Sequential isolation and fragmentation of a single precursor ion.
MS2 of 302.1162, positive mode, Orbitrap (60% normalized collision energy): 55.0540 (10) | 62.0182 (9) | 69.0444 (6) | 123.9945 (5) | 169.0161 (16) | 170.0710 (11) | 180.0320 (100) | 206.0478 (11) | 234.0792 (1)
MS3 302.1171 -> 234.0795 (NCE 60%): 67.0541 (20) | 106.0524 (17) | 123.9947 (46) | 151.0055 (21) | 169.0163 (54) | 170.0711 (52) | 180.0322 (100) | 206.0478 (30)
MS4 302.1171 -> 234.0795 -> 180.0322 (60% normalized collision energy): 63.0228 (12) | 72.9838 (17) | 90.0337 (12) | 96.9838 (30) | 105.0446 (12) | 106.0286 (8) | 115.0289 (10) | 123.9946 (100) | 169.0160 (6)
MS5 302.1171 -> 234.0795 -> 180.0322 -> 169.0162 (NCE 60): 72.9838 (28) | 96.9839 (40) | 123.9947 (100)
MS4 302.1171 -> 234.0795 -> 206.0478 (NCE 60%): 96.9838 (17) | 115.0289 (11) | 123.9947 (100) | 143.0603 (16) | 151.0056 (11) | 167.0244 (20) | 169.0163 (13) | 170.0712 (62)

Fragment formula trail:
C15H17ClN5+ -(C3H4N2)-> C12H13ClN3+ -(C4H6)-> C8H7ClN3+
C15H17ClN5+ -(C3H4N2)-> C12H13ClN3+ -(C2H4)-> C10H9ClN3+
- Precursor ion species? [M+H]+
- Which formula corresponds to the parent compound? C15H16ClN5
- Write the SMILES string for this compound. c1(C)nc(N2CCC(n3ccnc3)CC2)c(Cl)cc1C#N
